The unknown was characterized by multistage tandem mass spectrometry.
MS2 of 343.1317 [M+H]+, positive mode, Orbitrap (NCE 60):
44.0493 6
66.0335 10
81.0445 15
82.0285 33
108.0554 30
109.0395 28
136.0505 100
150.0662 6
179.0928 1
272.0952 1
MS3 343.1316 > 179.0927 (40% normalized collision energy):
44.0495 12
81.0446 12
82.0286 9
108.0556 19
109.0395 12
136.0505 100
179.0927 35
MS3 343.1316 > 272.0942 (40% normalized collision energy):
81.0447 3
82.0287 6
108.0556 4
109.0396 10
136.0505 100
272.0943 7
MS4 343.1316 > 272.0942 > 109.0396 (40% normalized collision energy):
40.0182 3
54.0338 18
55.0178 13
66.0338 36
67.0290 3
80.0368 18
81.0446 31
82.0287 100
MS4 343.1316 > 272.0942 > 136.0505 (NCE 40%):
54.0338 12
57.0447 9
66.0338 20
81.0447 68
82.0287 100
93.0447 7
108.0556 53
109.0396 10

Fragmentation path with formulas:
C16H16FN6O2+ -(C8H5FN2O)-> C8H11N4O+
C16H16FN6O2+ -(C3H5NO)-> C13H11FN5O+
FORMULA	C16H15FN6O2
SMILES	CNC(=O)CN(C)c1ncncc1-c1nc(-c2ccccc2F)no1
